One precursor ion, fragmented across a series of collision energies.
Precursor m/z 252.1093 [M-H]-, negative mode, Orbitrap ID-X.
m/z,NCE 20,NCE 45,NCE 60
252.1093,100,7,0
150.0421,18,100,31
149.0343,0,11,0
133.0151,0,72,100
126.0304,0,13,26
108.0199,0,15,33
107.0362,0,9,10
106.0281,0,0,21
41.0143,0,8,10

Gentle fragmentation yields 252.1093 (C10H14N5O3-) as the main ion, while stronger fragmentation makes 133.0151 (C5HN4O-) the main ion.
Q: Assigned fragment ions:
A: 150.0421 C5H4N5O-, 149.0343 C5H3N5O-, 133.0151 C5HN4O-, 106.0281 C4H2N4-
Q: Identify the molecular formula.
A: C10H15N5O3
Q: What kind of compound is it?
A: Organoheterocyclic compounds / Imidazopyrimidines
Q: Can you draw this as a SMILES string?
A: Nc1nc(=O)c2ncn(CC(CO)CCO)c2[nH]1
Q: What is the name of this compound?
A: Omaciclovir
